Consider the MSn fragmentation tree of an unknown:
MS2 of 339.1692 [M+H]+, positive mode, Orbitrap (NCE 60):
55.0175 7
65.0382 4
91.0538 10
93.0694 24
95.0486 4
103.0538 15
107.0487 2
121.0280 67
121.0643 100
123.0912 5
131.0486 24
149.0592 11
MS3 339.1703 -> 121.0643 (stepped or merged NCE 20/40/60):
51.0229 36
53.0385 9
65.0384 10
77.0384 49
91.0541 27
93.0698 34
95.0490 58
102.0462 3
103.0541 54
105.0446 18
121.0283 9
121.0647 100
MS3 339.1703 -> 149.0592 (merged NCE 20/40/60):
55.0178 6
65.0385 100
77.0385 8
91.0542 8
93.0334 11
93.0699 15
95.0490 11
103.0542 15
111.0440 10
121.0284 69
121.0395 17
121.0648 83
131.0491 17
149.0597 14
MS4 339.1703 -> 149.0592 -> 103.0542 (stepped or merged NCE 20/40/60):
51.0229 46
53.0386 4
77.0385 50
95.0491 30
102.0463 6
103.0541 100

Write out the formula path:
C20H23N2O3+ -(C12H14N2O2)-> C8H9O+
C20H23N2O3+ -(C11H14N2O)-> C9H9O2+ -(CH2O2)-> C8H7+
FORMULA	C20H22N2O3
SMILES	c1cccc(OCC)c1C(=O)Nc1cccc(NC(=O)C2CC2)c1C
